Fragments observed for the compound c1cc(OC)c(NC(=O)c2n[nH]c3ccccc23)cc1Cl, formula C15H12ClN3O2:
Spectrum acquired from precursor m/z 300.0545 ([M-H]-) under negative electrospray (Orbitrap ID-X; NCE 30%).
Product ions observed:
117.045 = 18, 140.998 = 4, 167.985 = 17, 232.051 = 8, 268.027 = 100, 285.030 = 14, 300.053 = 19
